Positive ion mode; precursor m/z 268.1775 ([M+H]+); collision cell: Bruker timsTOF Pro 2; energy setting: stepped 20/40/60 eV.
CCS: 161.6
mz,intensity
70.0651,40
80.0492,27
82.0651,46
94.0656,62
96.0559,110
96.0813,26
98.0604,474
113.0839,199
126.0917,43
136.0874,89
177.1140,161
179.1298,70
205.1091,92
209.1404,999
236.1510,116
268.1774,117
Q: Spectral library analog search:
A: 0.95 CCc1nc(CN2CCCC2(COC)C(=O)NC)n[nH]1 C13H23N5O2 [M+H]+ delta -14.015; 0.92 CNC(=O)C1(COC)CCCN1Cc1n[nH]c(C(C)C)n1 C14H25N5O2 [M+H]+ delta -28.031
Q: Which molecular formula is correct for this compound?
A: C12H21N5O2
Q: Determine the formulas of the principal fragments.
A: 236.1510 C11H18N5O+; 209.1404 C10H17N4O+; 177.1140 C9H13N4+; 113.0839 C4H9N4+; 98.0604 C5H8NO+
Q: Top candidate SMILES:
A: CNC(=O)C1(COC)CCCN1Cc1nc(C)n[nH]1
